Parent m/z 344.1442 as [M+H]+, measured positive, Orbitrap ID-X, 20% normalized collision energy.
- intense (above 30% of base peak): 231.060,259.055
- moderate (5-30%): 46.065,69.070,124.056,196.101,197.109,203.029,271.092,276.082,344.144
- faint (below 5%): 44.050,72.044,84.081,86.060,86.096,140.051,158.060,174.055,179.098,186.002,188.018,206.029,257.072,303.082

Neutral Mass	343.1366
Precursor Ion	C15H23FN3O3S+
Formula	C15H22FN3O3S
Smiles	CC1CC(NS(=O)(=O)c2cc(F)ccc2NCC(=O)N(C)C)C1
